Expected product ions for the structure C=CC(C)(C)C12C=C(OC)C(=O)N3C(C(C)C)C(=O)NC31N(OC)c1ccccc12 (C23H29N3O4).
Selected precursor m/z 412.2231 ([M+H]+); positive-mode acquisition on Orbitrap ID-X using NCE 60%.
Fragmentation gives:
55.054:6 69.070:15 83.049:9 171.056:6 179.086:10 181.089:29 196.113:9 210.067:14 214.123:100 215.070:8 228.078:8 238.062:31 252.114:15 266.129:9 312.135:8 350.187:6
